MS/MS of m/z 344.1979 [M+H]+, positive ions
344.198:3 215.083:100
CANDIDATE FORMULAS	C19H25N3O3 (+3.0 ppm), C13H27F2N3O5 (-3.7 ppm), C17H22FN7 (-4.2 ppm), C11H30ClN7OS (-4.3 ppm), C9H29N9OS2 (-8.8 ppm); 39 CHNOPSFCl formulas within 10 ppm
FORMULA	C19H25N3O3
SMILES	OC1(CNCc2c[nH]nc2-c2ccc3c(c2)OCCO3)CCCCC1
INSTRUMENT	Bruker timsTOF Pro 2
COLLISION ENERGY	20 eV
CCS	181.7
